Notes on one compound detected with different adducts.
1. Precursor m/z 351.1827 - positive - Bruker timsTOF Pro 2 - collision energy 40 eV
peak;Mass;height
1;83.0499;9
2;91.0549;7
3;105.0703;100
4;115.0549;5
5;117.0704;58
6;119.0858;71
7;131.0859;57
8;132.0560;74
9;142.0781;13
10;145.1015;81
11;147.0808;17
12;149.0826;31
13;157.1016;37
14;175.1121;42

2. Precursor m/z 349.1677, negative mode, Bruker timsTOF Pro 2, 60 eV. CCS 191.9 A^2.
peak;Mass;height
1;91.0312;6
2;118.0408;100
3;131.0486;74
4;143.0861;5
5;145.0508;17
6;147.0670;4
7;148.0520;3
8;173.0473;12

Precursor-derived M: 350.1754 from 351.1827 as [M+H]+, 350.1750 from 349.1677 as [M-H]-.
FORMULA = C20H22N4O2
FRAGMENTS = from the [M+H]+ precursor, 145.1015 C11H13+, 132.0560 C7H6N3+, 119.0858 C9H11+, 117.0704 C9H9+, 105.0703 C8H9+
SMILES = Cc1ccc(C2(C(=O)NCc3nc4cccnc4[nH]3)CCOCC2)cc1
NAME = N-({3H-imidazo[4,5-b]pyridin-2-yl}methyl)-4-(4-methylphenyl)oxane-4-carboxamide
